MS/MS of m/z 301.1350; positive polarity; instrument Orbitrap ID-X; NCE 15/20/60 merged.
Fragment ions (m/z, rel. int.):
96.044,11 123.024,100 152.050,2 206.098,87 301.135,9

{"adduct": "[M+H]+", "neutral_mass": "300.1274", "precursor_ion": "C17H18FN2O2+", "fragments": "206.098 C12H13FNO+, 123.024 C7H4FO+, 96.044 C5H6NO+", "formula": "C17H17FN2O2", "rdbe": "10", "smiles": "O=C(c1ccccc1F)N1CCC(Oc2ccccn2)CC1"}
